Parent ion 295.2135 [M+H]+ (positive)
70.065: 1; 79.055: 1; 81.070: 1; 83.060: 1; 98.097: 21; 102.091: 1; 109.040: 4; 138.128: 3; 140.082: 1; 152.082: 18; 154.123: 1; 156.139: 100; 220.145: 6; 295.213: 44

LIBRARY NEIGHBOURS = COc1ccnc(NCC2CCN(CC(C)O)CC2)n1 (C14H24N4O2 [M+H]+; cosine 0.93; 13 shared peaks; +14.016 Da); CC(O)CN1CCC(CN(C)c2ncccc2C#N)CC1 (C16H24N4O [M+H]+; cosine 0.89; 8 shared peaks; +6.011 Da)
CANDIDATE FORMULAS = C8H26N10S (-0.1 ppm), C12H27FN4O3 (-1.7 ppm), C15H26N4O2 (+2.2 ppm), C10H27ClN8 (+5.1 ppm), C12H30N4O2S (-9.3 ppm); 9 CHNOPSFCl formulas within 10 ppm
FORMULA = C15H26N4O2
FRAGMENTS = 156.139 C9H18NO+, 152.082 C7H10N3O+, 98.097 C6H12N+
GROUPS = alcohol, methoxy, tertiary amine, piperidine, pyrimidine
SMILES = COc1ccnc(N(C)CC2CCN(CC(C)O)CC2)n1
INSTRUMENT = Bruker timsTOF Pro 2
COLLISION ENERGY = stepped 20/40/60 eV
CCS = 166.4
